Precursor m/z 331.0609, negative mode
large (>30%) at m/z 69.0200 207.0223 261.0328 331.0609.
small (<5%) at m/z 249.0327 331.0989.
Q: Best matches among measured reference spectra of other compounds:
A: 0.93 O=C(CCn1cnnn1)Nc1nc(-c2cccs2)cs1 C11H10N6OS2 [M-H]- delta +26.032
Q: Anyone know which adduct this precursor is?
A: [M-H]-
Q: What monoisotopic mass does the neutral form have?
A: 332.0692
Q: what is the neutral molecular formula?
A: C13H12N6O3S
Q: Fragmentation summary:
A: 261.0328 C12H9N2O3S-; 207.0223 C9H7N2O2S-; 69.0200 CHN4-
Q: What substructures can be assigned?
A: ester, amide, methoxy, benzene ring, thiazole
Q: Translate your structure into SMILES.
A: COC(=O)c1ccc2nc(NC(=O)CCn3cnnn3)sc2c1
Q: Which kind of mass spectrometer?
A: Orbitrap ID-X
Q: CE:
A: NCE 20
